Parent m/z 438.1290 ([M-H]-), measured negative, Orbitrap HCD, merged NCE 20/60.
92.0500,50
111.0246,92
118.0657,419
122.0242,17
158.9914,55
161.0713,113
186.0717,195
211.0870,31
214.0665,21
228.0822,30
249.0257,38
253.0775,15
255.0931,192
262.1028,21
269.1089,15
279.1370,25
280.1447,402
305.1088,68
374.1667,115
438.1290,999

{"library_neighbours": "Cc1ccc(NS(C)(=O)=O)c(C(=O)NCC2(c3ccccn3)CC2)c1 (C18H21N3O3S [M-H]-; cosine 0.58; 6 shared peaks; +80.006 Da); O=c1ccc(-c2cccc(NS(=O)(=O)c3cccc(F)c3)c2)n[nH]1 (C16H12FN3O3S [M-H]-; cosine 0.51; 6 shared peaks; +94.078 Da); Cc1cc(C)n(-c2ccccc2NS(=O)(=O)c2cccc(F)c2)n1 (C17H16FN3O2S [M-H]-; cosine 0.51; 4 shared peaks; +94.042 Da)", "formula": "C23H22FN3O3S", "precursor_ion": "C23H21FN3O3S-", "fragments": "280.1447 C17H18N3O-; 161.0713 C9H9N2O-; 118.0657 C8H8N-", "smiles": "O=C(c1cccc(NS(=O)(=O)c2cccc(F)c2)c1)N1CCN(c2ccccc2)CC1"}
